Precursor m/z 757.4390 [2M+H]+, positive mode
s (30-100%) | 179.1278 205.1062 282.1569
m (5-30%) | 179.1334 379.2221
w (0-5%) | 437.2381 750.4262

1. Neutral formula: C21H26N6O
2. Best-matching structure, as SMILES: Cc1cccc2[nH]cc(CCNC(=O)N3CCC(Nc4cccnn4)CC3)c12
3. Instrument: Bruker timsTOF Pro 2
4. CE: 60 eV
